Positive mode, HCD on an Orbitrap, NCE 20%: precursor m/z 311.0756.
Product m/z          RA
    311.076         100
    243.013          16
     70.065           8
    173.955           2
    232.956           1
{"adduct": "[M+H]+", "neutral_mass": "310.0681", "formula": "C14H19BrN2O", "fragments": "243.013 C9H12BrN2O+; 70.065 C4H8N+", "diagnostic_ions": "70.065 = pyrrolinium (proline/pyrrolidine immonium)", "smiles": "Brc1cnccc1OC1CCN(C2CCCC2)C1"}
